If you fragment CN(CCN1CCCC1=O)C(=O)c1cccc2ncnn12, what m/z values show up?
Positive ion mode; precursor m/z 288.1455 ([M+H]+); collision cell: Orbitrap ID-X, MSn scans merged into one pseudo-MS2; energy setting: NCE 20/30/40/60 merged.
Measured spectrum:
DOMINANT (above 30% of base peak): 112.075 [C6H10NO+],125.107 [C7H13N2+],203.093 [C10H11N4O+],288.146 [C14H18N5O2+]
INTERMEDIATE (5-30%): 69.033 [C4H5O+],84.081 [C5H10N+],90.034,164.045
